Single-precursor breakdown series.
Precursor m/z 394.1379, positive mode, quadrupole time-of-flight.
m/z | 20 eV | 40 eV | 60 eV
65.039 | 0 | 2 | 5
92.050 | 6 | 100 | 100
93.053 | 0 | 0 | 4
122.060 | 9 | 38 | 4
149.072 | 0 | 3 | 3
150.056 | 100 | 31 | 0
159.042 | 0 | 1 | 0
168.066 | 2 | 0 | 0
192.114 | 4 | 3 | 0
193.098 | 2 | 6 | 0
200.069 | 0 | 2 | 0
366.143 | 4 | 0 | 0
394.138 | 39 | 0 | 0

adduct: [M+H]+
fragments: 122.060 C7H8NO+, 92.050 C6H6N+
formula: C19H18F3N3O3
smiles: COc1cc(C)cnc1C(=O)N1CCNC(=O)C1c1ccc(C(F)(F)F)cc1
